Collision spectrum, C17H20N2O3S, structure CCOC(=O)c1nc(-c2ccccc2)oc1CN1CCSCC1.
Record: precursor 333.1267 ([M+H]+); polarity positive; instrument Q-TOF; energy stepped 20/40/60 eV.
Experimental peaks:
230.0819 100
105.0338 87
202.0505 43
77.0387 19
333.1274 12
186.0554 6
104.0499 6
158.0604 4
Collision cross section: 183.8
